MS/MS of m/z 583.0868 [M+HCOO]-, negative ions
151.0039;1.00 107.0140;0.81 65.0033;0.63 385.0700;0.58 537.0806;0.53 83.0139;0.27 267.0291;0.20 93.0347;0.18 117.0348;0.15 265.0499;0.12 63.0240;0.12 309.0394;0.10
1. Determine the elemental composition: C30H18O10
2. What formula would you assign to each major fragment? 537.0806 C30H17O10-; 385.0700 C23H13O6-; 151.0039 C7H3O4-
3. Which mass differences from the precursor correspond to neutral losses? CH2O2 (formic acid from the adduct) to 537.0806
4. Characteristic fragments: 151.0039 = flavonoid A-ring RDA ion (1,3A-)
5. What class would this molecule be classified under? Phenylpropanoids and polyketides > Flavonoids > Biflavonoids and polyflavonoids
6. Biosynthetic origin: Shikimates and Phenylpropanoids; Flavonoids
7. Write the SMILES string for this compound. Oc1cc(O)c2c(=O)c(-c3c(O)cc(O)c4c(=O)cc(-c5ccc(O)cc5)oc34)c(-c3ccc(O)cc3)oc2c1
8. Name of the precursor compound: 3,8'-Biapigenin
9. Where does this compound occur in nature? Hypericum perforatum, Hypericum thasium, Garcinia xanthochymus, Hypericum triquetrifolium and 6 more
10. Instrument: Orbitrap ID-X
11. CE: merged NCE 15/20/60
